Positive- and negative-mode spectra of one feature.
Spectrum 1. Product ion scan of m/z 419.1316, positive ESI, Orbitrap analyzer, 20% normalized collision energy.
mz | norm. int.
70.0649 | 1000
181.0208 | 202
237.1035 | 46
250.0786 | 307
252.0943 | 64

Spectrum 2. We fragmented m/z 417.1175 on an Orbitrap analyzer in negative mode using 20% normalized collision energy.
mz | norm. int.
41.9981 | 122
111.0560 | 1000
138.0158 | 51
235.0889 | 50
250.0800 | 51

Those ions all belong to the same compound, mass 418.1243 from 419.1316 as [M+H]+, 418.1248 from 417.1175 as [M-H]-.
Q: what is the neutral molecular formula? C20H17F3N4O3
Which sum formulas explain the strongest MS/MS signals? from the [M+H]+ precursor, 252.0943 C12H12F2N3O+; 250.0786 C12H10F2N3O+; 237.1035 C12H14FN2O2+; 181.0208 C8H3F2N2O+; 70.0649 C4H8N+
Assigned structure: c1(C2CCCN2C(=O)Nc2ccc(OC)c(F)c2)nc(-c2ccc(F)cc2F)no1
